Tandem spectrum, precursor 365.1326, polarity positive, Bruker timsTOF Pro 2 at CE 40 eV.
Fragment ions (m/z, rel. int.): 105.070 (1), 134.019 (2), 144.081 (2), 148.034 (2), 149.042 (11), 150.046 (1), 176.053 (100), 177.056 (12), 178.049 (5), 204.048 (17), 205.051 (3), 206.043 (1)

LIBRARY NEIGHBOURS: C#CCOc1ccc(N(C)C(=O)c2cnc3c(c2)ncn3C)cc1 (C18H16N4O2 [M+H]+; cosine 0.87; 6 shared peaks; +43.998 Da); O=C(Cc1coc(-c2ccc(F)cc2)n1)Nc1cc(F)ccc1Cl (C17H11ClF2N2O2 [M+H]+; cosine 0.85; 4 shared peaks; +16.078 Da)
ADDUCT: [M+H]+
CANDIDATE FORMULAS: C16H23F3N2S2 (-0.4 ppm), C21H20N2O2S (+2.1 ppm), C11H26FN2O6PS (+5.5 ppm); 116 CHNOPSFCl formulas within 10 ppm
FORMULA: C21H20N2O2S
SMILES: Cc1ccc(-c2csc(=O)n2CC(=O)N2CCCc3ccccc32)cc1
NAME: 4-(4-methylphenyl)-3-[2-oxo-2-(1,2,3,4-tetrahydroquinolin-1-yl)ethyl]-2,3-dihydro-1,3-thiazol-2-one
